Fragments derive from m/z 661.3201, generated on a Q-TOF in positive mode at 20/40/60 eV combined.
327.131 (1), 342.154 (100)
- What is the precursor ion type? [2M+Na]+
- Monoisotopic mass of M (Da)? 319.1644
- Write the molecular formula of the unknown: C15H21N5O3
- MS2 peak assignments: 342.154 C15H21N5NaO3+
